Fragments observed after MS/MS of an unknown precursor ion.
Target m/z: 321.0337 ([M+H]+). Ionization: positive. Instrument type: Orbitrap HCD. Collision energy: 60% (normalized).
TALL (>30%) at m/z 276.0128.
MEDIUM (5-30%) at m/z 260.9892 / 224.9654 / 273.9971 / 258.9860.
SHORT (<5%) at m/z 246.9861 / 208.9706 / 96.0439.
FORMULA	C13H13BrN4O
SMILES	c1cc2nc(N3CCCC3C(N)=O)ncc2cc1Br
NAME	1-(6-bromoquinazolin-2-yl)pyrrolidine-2-carboxamide
